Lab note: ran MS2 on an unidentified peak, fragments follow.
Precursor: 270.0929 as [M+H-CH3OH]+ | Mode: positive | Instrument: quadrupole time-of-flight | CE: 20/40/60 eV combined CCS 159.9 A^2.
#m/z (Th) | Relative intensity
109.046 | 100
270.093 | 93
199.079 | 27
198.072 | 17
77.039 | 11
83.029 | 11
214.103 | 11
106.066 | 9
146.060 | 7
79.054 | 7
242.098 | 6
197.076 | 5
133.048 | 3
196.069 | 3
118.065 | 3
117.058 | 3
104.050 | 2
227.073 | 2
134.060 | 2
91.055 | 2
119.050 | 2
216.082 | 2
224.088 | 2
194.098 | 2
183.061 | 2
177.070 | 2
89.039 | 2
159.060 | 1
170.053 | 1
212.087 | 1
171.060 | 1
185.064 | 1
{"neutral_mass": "301.1114", "precursor_ion": "C16H13FNO2+", "fragments": "214.103 C14H13FN+; 199.079 C13H10FN+; 198.072 C13H9FN+; 109.046 C7H6F+; 77.039 C6H5+", "diagnostic_ions": "109.046 = fluorobenzyl, 77.039 = phenyl", "formula": "C17H16FNO3", "rdbe": "10", "groups": "ester, amide, methoxy, benzene ring, aryl fluoride", "smiles": "COC(=O)c1ccc(C)c(NC(=O)Cc2ccc(F)cc2)c1"}
